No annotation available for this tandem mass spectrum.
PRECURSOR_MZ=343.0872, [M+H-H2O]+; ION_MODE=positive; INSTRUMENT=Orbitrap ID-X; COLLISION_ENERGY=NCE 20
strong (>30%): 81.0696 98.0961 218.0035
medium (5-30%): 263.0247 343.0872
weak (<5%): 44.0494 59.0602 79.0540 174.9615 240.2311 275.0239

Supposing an [M+H-H2O]+ ion, M works out to 343.0872 + 17.0033 = 360.0905 Da.
We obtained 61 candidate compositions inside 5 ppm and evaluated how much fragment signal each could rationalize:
C13H17FN4O5S +0.3 ppm, 100%
C10H22Cl2N6O2S +0.8 ppm, 100%
C14H21N2O5PS -1.1 ppm, 100%
C15H21ClN2O4S -1.6 ppm, 100%
Coverage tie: C15H21ClN2O4S and C13H17FN4O5S. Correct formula C15H21ClN2O4S, mass error -1.6 ppm, RDBE 6.
Interpreting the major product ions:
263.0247 C9H12ClN2O3S+, loss of C6H8
218.0035 C8H9ClNO2S+, loss of C7H11NO
174.9615 C6H4ClO2S+, loss of C9H16N2O
98.0961 C6H12N+, loss of C9H8ClNO3S
81.0696 C6H9+, loss of C9H11ClN2O3S
44.0494 C2H6N+, loss of C13H14ClNO3S
Substructure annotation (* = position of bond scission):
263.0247 *NC(=O)C(C)NS(=O)(=O)c1ccc(Cl)cc1
218.0035 *C(C)NS(=O)(=O)c1ccc(Cl)cc1
174.9615 *S(=O)(=O)c1ccc(Cl)cc1
98.0961 *NCC1(*)CCCC1
Correct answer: CC(NS(=O)(=O)c1ccc(Cl)cc1)C(=O)NCC1(O)CCCC1 with formula C15H21ClN2O4S
